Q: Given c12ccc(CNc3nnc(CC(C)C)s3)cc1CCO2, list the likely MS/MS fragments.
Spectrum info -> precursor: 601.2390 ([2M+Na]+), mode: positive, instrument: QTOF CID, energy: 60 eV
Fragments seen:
133.0640 : 66 C9H9O+
141.0982 : 6
189.1037 : 100
